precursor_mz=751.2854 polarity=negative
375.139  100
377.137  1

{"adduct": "[2M-H]-", "formula": "C19H24N2O4S", "fragments": "375.139 C19H23N2O4S-", "instrument": "Bruker timsTOF Pro 2", "collision_energy": "20 eV", "ccs": "258.2"}
